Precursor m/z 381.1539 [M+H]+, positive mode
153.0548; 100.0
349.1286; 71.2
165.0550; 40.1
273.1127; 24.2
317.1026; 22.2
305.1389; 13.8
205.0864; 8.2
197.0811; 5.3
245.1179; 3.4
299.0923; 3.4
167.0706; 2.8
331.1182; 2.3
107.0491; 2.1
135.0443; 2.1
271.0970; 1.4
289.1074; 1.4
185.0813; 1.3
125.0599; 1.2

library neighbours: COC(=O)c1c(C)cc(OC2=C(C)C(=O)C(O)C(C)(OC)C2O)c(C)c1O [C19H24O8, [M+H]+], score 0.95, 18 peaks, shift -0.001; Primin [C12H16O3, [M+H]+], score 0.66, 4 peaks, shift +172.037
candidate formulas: C19H24O8 (-1.3 ppm), C17H24ClF3N2O2 (-3.2 ppm), C16H25FO9 (-4.3 ppm); 54 CHNOPSFCl formulas within 5 ppm
formula: C19H24O8
fragments: 349.1286 C18H21O7+; 317.1026 C17H17O6+; 273.1127 C16H17O4+; 165.0550 C9H9O3+; 153.0548 C8H9O3+
class: Benzoic acids and derivatives
smiles: COC(=O)c1c(C)cc(O)c(C)c1OC1C(=O)C(C)=C(O)C(O)C1(C)OC
name: methyl 2-(4,5-dihydroxy-6-methoxy-3,6-dimethyl-2-oxocyclohex-3-en-1-yl)oxy-4-hydroxy-3,6-dimethylbenzoate
instrument: Orbitrap ID-X
collision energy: 15% (normalized)
